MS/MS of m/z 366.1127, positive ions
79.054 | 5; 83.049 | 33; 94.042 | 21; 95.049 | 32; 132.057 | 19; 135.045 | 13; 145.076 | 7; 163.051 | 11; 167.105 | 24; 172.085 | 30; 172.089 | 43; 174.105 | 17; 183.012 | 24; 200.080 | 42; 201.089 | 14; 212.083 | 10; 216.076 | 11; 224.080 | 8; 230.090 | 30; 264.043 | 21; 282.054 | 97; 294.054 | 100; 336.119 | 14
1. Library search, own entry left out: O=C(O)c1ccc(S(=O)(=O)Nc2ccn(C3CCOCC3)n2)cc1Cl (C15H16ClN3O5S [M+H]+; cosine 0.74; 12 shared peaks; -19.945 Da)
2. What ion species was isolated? [M+H]+
3. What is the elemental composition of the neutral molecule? C16H19N3O5S
4. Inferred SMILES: Cc1cc(S(=O)(=O)Nc2ccn(C3CCOCC3)n2)ccc1C(=O)O
5. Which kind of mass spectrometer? Bruker timsTOF Pro 2
6. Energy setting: 40 eV
7. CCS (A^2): 185.8
